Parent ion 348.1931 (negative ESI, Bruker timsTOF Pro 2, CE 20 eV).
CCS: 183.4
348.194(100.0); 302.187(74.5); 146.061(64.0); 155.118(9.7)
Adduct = [M+HCOO]-
Formula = C17H25N3O2
Precursor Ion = C18H26N3O4-
Fragments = 302.187 C17H24N3O2-, 155.118 C8H15N2O-, 146.061 C9H8NO-
Groups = amide; urea; benzene ring
Smiles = NC(=O)c1cccc(CCNC(=O)NCCC2CCCC2)c1
